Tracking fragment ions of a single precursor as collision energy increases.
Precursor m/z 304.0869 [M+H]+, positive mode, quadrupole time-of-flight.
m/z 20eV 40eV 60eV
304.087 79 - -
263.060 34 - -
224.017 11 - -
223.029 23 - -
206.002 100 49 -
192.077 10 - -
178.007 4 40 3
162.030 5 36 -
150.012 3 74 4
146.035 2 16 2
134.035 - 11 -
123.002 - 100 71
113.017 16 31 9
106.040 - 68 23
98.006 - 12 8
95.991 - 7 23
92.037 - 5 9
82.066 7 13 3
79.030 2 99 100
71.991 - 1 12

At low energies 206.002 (C8H4N3O2S+) dominates the spectrum; 79.030 (C4H3N2+) does so at high energies.
1. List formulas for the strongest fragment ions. 263.060 C11H11N4O2S+, 223.029 C8H7N4O2S+, 206.002 C8H4N3O2S+, 178.007 C7H4N3OS+, 162.030 C7H4N3O2+, 150.012 C6H4N3S+, 146.035 C7H4N3O+, 134.035 C6H4N3O+
2. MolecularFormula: C13H13N5O2S
3. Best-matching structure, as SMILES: CCC(CC#N)NC(=O)c1coc(Sc2ncccn2)n1
4. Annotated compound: N-(1-cyanobutan-2-yl)-2-(pyrimidin-2-ylsulfanyl)-1,3-oxazole-4-carboxamide
